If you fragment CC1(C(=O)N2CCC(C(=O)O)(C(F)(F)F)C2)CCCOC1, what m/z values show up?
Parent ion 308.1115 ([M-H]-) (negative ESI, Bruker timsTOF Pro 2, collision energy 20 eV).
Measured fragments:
98.0413; I=3
142.0873; I=18 C7H12NO2-
165.0728; I=2
178.1242; I=5 C11H16NO-
204.1028; I=4 C12H14NO2-
224.1101; I=11
244.1163; I=27
264.1218; I=100 C12H17F3NO2-
308.1124; I=4 C13H17F3NO4-
Ion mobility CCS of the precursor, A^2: 167.1
